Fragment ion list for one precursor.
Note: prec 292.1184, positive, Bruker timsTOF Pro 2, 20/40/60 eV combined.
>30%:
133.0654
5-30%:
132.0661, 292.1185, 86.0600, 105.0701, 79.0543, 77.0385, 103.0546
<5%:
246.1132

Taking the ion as [M+H]+, the neutral mass is 292.1184 - 1.0073 = 291.1111 Da.
For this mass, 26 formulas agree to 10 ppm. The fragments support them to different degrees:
C15H17NO5 +1.5 ppm, 100%
C9H18N5O4P +5.1 ppm, 100%
C8H14FN7O4 +6.8 ppm, 98%
C13H16F3NO3 +9.9 ppm, 98%
Tie-break: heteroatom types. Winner C15H17NO5 (+1.5 ppm, RDBE 8); runner-up C9H18N5O4P needs more element kinds.
Fragment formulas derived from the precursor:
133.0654 C9H9O+, loss of C6H9NO4
132.0661 C5H10NO3+, loss of C10H8O2
105.0701 C8H9+, loss of C7H9NO5
86.0600 C4H8NO+, loss of C11H10O4
79.0543 C6H7+, loss of C9H11NO5
Fragment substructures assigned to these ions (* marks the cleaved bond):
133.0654 *Cc1ccc2c(c1)CCO2
132.0661 *N1CCOC(C(=O)O)C1
86.0600 *C1CN(*)CCO1
Record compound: 4-[2-(2,3-dihydro-1-benzofuran-5-yl)acetyl]morpholine-2-carboxylic acid [C15H17NO5] C1COc2ccc(CC(=O)N3CCOC(C(=O)O)C3)cc21
